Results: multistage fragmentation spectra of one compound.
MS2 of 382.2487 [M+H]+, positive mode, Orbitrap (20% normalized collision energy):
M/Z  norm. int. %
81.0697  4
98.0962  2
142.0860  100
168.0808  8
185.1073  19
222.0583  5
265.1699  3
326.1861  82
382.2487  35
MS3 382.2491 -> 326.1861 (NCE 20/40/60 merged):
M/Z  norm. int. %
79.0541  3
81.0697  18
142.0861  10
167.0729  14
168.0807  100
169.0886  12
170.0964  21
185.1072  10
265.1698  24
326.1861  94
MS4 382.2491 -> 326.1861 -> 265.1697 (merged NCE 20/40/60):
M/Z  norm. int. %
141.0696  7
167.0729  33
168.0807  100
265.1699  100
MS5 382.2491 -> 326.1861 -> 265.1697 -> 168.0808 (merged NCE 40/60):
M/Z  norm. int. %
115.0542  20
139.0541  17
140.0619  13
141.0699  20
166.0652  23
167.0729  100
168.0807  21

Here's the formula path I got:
C23H32N3O2+ -(C4H8)-> C19H24N3O2+ -(CH3NO2)-> C18H21N2+ -(C6H11N)-> C12H10N+
Candidate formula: C23H31N3O2. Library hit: tert-Butyl ((1r,4r)-4-((3-(pyridin-4-yl)benzyl)amino)cyclohexyl)carbamate. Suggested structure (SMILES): CC(C)(C)OC(=O)NC1CCC(NCc2cccc(-c3ccncc3)c2)CC1.
